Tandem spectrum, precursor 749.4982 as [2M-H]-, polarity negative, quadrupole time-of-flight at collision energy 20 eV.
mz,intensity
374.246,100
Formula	C21H33N3O3
Fragments	374.246 C21H32N3O3-
